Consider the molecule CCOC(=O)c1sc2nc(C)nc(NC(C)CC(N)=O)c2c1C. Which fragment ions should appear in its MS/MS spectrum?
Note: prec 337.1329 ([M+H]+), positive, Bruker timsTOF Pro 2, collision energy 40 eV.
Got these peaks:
207.0229 ... 8; 209.0383 ... 2; 223.0543 ... 7; 224.0493 ... 32; 250.0288 ... 4; 250.0651 ... 100; 252.0809 ... 5; 278.0966 ... 34; 309.1031 ... 4
